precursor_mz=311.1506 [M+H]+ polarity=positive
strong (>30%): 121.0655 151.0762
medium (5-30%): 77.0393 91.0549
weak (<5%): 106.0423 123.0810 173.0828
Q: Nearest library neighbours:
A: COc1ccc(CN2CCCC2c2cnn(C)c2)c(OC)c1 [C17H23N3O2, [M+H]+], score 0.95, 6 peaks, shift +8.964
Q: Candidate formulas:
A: C14H27FO2S2 (-1.1 ppm), C10H18N10S (-1.1 ppm), C17H18N4O2 (+1.1 ppm), C12H21F3N4S (-1.9 ppm); 32 CHNOPSFCl formulas within 10 ppm
Q: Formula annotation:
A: C17H18N4O2
Q: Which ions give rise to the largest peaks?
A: 173.0828 C9H9N4+; 151.0762 C9H11O2+; 121.0655 C8H9O+; 91.0549 C7H7+; 77.0393 C6H5+
Q: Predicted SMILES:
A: COc1ccc(CN(C)c2ccc3nccnc3n2)c(OC)c1
Q: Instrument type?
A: Bruker timsTOF Pro 2
Q: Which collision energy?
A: 40 eV
Q: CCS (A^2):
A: 169.6
